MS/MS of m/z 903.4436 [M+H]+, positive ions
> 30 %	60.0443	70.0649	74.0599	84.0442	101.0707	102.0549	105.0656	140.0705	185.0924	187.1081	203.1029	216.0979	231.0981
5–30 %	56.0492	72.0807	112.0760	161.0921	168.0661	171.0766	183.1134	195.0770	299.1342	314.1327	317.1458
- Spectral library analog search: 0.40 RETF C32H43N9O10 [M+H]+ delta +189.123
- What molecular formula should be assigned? C37H62N10O16
- Which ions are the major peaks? 203.1029 C8H15N2O4+, 140.0705 C7H10NO2+, 101.0707 C4H9N2O+, 84.0442 C4H6NO+, 74.0599 C3H8NO+
- Compound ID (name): Rhodopsin Epitope Tag
- Canonical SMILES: CC(NC(=O)C1CCCN1C(=O)C(C)NC(=O)C(NC(=O)C(CCC(N)=O)NC(=O)C(CO)NC(=O)C(NC(=O)C(CCC(=O)O)NC(=O)C(N)C(C)O)C(C)O)C(C)C)C(=O)O
- Which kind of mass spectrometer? Orbitrap ID-X
- Energy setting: NCE 20/30/60 merged
